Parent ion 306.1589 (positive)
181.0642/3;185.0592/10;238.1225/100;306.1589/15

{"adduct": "[M+H-H2O]+", "candidate_formulas": "C16H25ClF3N (-1.8 ppm), C9H19F2N9O2 (-2.4 ppm), C19H21N3O2 (-3.7 ppm), C17H20F3N3 (+3.9 ppm), C10H23FN7O2P (-4.0 ppm); 15 CHNOPSFCl formulas within 5 ppm", "formula": "C19H21N3O2", "groups": "amide, benzene ring", "smiles": "CC(C)C(NC(=O)c1ccccc1)C(=O)NN=Cc1ccccc1", "instrument": "Orbitrap ID-X", "collision_energy": "NCE 20%"}
